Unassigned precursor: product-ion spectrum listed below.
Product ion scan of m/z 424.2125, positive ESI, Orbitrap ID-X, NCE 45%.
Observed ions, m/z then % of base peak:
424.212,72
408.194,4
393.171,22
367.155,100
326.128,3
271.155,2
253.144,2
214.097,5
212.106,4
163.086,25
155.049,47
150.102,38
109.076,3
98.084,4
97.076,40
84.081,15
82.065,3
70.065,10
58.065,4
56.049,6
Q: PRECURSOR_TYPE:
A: [M+H]+
Q: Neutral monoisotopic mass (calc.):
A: 423.2059
Q: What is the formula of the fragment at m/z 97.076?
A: C5H9N2+
Q: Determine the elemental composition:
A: C26H25N5O
Q: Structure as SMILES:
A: CN1CCN(c2ccc(-c3ccc(NC(=O)c4cccc5ccccc45)cc3)nn2)CC1
